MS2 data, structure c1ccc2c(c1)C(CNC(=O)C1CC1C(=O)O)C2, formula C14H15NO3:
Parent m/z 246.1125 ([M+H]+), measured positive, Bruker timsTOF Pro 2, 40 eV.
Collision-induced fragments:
pk 91.055 53 C7H7+
pk 113.024 8 C5H5O3+
pk 115.055 100 C9H7+
pk 117.071 91 C9H9+
